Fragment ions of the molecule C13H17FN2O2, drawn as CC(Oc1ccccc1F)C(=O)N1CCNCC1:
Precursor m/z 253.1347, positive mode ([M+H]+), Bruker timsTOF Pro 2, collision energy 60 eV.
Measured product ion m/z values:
strong (>30%): 74.016 75.023 [C6H3+] 85.076 [C4H9N2+] 91.055 95.030 [C6H4F+] 109.045 [C7H6F+]
medium (5-30%): 65.039 [C5H5+] 83.029 [C5H4F+] 84.081 [C5H10N+] 98.062 [C5H8NO+] 101.040 113.107 [C6H13N2+]
weak (<5%): 68.051 [C4H6N+] 73.008 87.092 [C4H11N2+] 97.046 [C6H6F+] 111.061 [C7H8F+] 119.051 139.055 [C8H8FO+]
